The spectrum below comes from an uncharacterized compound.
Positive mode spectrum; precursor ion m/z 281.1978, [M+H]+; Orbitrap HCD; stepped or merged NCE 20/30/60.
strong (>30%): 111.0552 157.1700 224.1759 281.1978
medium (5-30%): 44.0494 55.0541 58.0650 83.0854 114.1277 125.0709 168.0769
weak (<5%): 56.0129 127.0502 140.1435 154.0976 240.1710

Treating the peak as [M+H]+ leaves a neutral of 281.1978 - 1.0073 = 280.1905 Da.
Tolerance 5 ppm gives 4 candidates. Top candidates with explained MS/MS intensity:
C11H25FN4O3 -1.9 ppm, 42%
C14H24N4O2 +2.1 ppm, 100%
C12H29N2O3P -3.8 ppm, 42%
C13H29ClN2O2 -4.4 ppm, 32%
The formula C14H24N4O2 best accounts for the observed fragments, at +2.1 ppm and RDBE 5.
Fragment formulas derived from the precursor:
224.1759 C12H22N3O+, loss of C2H3NO
157.1700 C9H21N2+, loss of C5H4N2O2
111.0552 C5H7N2O+, loss of C9H18N2O
55.0541 C4H7+, loss of C10H18N4O2
44.0494 C2H6N+, loss of C12H19N3O2
Each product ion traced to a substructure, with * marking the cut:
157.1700 *N1CCN(C)CC1CC(C)C
55.0541 *CC(C)C
This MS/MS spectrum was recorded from Cc1nonc1CC(=O)N1CCN(C)CC1CC(C)C, which has the formula C14H24N4O2.
